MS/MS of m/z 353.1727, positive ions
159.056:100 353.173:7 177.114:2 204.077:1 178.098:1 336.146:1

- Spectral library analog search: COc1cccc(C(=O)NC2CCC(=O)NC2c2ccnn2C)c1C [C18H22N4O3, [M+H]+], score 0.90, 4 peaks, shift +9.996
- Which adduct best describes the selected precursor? [M+H]+
- Candidate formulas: C20H23F3O2 (+1.2 ppm), C18H20N6O2 (+1.8 ppm), C20H26F2OS (-5.2 ppm), C15H21F5N4 (-9.1 ppm), C12H24F4N2O5 (+9.3 ppm); 58 CHNOPSFCl formulas within 10 ppm
- Neutral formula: C18H20N6O2
- Can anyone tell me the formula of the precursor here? C18H21N6O2+
- Main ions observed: 159.056 C9H7N2O+
- Proposed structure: Cc1ccn2ncc(C(=O)NC3CCC(=O)NC3c3ccnn3C)c2c1
- Instrument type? Bruker timsTOF Pro 2
- Which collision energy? 20 eV
- Collision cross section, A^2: 188.6
